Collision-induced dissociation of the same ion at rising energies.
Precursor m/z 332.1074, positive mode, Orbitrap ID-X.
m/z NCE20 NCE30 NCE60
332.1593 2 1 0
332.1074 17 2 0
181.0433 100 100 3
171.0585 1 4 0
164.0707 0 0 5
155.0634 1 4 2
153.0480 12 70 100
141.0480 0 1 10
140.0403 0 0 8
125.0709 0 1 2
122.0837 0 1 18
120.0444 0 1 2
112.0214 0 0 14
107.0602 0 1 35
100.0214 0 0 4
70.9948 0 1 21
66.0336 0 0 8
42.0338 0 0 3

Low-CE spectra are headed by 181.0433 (C8H9N2OS+); high-CE spectra are headed by 153.0480 (C7H9N2S+).
Adduct	[M+H]+
Formula	C16H17N3O3S
Smiles	COC(=O)c1cccc(NC(=O)CSc2cc(C)nc(C)n2)c1
